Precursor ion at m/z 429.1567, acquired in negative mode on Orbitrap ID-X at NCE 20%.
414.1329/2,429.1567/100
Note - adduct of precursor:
[M-H]-
Formula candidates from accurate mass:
C16H32ClFN4O2S2 (+0.1 ppm), C22H24F2N4OS (+0.2 ppm), C24H22N4O4 (-0.3 ppm), C23H26O8 (+2.8 ppm), C25H23FN4S (+2.9 ppm); 94 CHNOPSFCl formulas within 5 ppm
Molecular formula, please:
C24H22N4O4
Hydrogen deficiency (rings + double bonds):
16
Structure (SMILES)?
COc1ccc(C(=O)Nc2ccc(-n3c(C)nc4ncccc4c3=O)cc2C)cc1OC
